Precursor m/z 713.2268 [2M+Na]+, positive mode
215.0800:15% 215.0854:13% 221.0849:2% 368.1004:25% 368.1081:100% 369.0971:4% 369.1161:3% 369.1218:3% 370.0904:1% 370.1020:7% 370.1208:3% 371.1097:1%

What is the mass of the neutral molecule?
345.1181
Determine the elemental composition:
C14H23N3O3S2
RDB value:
5
Instrument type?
Bruker timsTOF Pro 2
Which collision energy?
60 eV
Collision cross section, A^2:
242.6
